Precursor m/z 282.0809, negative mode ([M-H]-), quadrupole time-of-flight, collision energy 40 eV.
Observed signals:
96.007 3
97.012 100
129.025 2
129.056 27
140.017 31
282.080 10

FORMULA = C13H17NO4S
FRAGMENTS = 140.017 C6H6NOS-, 129.056 C6H9O3-, 97.012 C5H5S-, 96.007 C4H2NO2-
NAME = 4-{[(5-methylthiophen-2-yl)formamido]methyl}oxane-4-carboxylic acid
SMILES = Cc1ccc(C(=O)NCC2(C(=O)O)CCOCC2)s1
